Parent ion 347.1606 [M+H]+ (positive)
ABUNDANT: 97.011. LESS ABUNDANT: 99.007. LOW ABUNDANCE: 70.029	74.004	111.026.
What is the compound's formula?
C16H24F2N2O2S
Can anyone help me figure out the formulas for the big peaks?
97.011 C5H5S+
Give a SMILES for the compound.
CC(C)CC(NC(=O)N1CCOC(C)(C(F)F)C1)c1cccs1
Instrument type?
Bruker timsTOF Pro 2
CE:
60 eV
CCS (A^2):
176.6
